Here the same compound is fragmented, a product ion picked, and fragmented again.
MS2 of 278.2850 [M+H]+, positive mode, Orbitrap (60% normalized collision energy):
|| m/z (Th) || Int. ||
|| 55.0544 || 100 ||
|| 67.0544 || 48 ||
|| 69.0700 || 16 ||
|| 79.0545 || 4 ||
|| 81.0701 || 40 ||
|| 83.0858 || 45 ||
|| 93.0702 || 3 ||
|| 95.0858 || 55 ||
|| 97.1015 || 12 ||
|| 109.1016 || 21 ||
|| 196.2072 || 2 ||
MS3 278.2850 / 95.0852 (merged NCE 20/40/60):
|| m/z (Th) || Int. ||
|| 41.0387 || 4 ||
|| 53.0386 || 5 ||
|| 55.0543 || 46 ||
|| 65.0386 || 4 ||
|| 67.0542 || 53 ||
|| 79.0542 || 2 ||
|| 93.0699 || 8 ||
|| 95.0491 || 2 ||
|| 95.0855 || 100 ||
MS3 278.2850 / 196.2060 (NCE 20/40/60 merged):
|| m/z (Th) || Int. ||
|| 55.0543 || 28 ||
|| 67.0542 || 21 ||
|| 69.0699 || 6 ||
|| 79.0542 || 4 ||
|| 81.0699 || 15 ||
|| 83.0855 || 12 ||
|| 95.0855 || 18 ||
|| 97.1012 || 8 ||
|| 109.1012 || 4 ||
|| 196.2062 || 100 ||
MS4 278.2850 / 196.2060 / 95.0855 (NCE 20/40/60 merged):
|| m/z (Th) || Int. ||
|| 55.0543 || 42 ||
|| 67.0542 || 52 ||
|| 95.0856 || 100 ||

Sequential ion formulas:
C19H36N+, minus C12H25N gives C7H11+
C19H36N+, minus C6H10 gives C13H26N+, minus C6H15N gives C7H11+
{"formula": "C19H35N", "smiles": "C1CCC(C(CC2CCCCN2)C2CCCCC2)CC1", "name": "Perhexiline"}
